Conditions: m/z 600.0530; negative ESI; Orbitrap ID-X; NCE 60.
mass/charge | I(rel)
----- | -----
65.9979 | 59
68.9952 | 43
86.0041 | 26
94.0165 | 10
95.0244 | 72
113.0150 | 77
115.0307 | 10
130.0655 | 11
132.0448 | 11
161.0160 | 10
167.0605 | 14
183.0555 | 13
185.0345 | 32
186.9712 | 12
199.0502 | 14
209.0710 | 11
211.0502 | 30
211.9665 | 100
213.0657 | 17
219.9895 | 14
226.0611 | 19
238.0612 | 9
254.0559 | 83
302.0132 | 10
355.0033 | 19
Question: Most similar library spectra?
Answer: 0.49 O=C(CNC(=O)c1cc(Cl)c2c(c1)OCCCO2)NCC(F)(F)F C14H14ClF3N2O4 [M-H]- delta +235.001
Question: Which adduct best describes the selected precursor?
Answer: [M+HCOO]-
Question: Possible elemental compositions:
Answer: C22H17Cl2F6N3O3 (-0.6 ppm), C18H19ClFN3O14 (+1.5 ppm), C29H8ClF2N9 (-2.0 ppm); 358 CHNOPSFCl formulas within 5 ppm
Question: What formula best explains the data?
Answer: C22H17Cl2F6N3O3
Question: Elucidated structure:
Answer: Cc1cc(C2=NOC(c3cc(Cl)cc(Cl)c3)(C(F)(F)F)C2)ccc1C(=O)NCC(=O)NCC(F)(F)F
Question: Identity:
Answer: Fluralaner
